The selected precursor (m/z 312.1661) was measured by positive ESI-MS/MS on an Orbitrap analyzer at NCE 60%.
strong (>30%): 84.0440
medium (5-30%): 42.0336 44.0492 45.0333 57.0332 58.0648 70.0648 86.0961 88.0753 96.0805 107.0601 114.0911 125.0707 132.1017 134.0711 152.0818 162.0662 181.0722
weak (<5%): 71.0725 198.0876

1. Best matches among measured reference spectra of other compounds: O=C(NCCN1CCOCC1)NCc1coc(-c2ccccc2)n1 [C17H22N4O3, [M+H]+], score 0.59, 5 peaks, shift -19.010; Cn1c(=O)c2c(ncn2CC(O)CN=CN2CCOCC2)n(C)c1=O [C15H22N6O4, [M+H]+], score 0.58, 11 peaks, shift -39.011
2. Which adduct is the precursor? [M+H]+
3. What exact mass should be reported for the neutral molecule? 311.1594
4. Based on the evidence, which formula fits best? C13H21N5O4
5. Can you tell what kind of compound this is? Purines and purine derivatives
6. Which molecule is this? Xanthinol
7. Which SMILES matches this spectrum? CN(CCO)CC(O)Cn1cnc2c1c(=O)n(C)c(=O)n2C
